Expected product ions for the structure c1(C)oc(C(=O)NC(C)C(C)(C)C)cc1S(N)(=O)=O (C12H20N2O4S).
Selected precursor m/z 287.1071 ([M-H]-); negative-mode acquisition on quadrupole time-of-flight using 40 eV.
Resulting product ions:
mz: [181.135, 148.034, 81.034, 79.981, 63.962, 61.971]
intensity: [4, 3, 9, 100, 6, 4]
ann: [null, null, "C5H5O-", "H2NO2S-", "O2S-", "NOS-"]
